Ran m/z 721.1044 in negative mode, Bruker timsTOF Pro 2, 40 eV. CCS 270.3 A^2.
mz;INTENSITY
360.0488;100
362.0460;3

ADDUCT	[2M-H]-
FORMULA	C16H15N3O3S2
PRECURSOR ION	C32H29N6O6S4-
